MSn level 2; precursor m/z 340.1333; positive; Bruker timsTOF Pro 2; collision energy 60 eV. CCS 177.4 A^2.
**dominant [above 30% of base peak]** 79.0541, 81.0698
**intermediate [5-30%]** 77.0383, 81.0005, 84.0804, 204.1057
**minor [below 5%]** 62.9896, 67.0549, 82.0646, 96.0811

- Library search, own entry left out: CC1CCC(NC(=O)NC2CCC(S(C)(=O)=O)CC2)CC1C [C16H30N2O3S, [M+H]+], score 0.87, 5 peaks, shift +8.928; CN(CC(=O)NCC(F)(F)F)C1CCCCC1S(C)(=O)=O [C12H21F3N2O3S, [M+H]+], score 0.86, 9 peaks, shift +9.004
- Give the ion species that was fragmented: [M+H]+
- Which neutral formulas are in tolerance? C15H21N3O4S (+2.2 ppm), C18H20F3NS (-2.5 ppm), C17H22ClNO4 (+6.7 ppm), C15H24ClF2NOS (+7.4 ppm); 60 CHNOPSFCl formulas within 10 ppm
- Proposed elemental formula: C15H21N3O4S
- What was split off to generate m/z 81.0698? C9H13N3O4S
- Record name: N-{[3-(furan-3-yl)-1,2,4-oxadiazol-5-yl]methyl}-2-methanesulfonyl-N-methylcyclohexan-1-amine
- Annotated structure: CN(Cc1nc(-c2ccoc2)no1)C1CCCCC1S(C)(=O)=O
